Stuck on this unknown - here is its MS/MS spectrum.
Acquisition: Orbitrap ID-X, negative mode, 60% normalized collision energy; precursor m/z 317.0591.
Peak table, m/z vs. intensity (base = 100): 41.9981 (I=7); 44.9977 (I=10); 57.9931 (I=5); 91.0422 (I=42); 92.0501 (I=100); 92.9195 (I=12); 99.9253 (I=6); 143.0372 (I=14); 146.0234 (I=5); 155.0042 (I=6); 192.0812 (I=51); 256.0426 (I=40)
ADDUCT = [M-H]-
NEUTRAL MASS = 318.0674
PRECURSOR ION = C15H13N2O4S-
FRAGMENTS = 256.0426 C14H10NO2S-, 92.0501 C6H6N-, 91.0422 C6H5N-, 44.9977 CHO2-, 41.9981 CNO-
DIAGNOSTIC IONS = 41.9981 = cyanate
FORMULA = C15H14N2O4S
RDBE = 10
CLASS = Phenylpropanoids and polyketides / Cinnamic acids and derivatives
GROUPS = amide, aniline nitrogen, sulfonamide, benzene ring
SMILES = O=C(C=Cc1cccc(S(=O)(=O)Nc2ccccc2)c1)NO
NAME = Belinostat
